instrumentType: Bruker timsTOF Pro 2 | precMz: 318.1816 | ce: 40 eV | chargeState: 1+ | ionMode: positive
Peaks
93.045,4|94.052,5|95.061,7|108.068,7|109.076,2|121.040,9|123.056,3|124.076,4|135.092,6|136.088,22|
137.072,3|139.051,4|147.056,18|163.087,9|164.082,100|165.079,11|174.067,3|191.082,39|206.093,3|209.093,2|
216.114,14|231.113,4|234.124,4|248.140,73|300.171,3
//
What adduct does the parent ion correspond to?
[M+H]+
Elemental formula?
C17H23N3O3
Identified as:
N-[4-(3-cyclopropylmorpholine-4-carbonyl)pyridin-2-yl]-2-methylpropanamide
Output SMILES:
c1(C(=O)N2CCOCC2C2CC2)ccnc(NC(=O)C(C)C)c1
